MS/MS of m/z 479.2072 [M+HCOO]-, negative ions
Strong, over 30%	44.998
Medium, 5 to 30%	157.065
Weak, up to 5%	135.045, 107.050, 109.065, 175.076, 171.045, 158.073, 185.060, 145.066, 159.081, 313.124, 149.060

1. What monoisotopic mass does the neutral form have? 434.2105
2. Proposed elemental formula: C24H31FO6
3. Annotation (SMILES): CC1(C)OC2CC3C4CC(F)C5=CC(=O)C=CC5(C)C4C(O)CC3(C)C2(C(=O)CO)O1
4. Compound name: flunisolide
5. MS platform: Orbitrap ID-X
6. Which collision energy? NCE 60
